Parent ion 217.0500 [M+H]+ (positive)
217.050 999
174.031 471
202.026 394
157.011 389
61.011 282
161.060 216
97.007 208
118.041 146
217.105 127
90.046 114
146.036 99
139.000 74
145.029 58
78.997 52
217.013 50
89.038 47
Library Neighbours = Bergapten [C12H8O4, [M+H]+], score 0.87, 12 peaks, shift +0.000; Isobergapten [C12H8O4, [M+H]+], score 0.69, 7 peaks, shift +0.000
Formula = C12H8O4
Fragments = 202.026 C11H6O4+; 174.031 C10H6O3+
Name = methoxsalen
Smiles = COc1c2occc2cc2ccc(=O)oc12
Reported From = Ruta graveolens, Pastinaca sativa, Apium graveolens, Ammi majus and others
Instrument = Orbitrap ID-X
Collision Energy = merged NCE 20/45/60
